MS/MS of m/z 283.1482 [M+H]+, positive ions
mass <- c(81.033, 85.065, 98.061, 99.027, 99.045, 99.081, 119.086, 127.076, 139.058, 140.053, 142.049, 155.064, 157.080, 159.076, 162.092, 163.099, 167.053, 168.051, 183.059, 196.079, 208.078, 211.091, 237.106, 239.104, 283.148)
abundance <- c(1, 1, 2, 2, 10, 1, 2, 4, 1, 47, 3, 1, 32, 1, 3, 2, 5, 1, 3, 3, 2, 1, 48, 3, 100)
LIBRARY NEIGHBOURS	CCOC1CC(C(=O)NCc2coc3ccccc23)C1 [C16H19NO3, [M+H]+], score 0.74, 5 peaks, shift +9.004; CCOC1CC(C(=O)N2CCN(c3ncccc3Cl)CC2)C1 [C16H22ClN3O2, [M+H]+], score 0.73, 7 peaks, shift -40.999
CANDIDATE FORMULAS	C7H22N8S2 (+0.1 ppm), C22H18 (+0.3 ppm), C14H22N2O2S (+2.6 ppm), C12H24FO4P (+4.6 ppm), C9H23ClN6S (+5.6 ppm); 21 CHNOPSFCl formulas within 10 ppm
FORMULA	C14H22N2O2S
FRAGMENTS	237.106 C12H17N2OS+, 157.080 C7H13N2S+, 140.053 C7H10NS+
SMILES	CCOC1CC(C(=O)NCCc2sc(C)nc2C)C1
INSTRUMENT	Bruker timsTOF Pro 2
COLLISION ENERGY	20 eV
CCS	164.2
